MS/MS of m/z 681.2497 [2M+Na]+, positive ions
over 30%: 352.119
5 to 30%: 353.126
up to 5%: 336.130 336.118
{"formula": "C15H23NO5S", "instrument": "Bruker timsTOF Pro 2", "collision_energy": "20 eV", "ccs": "242.0"}
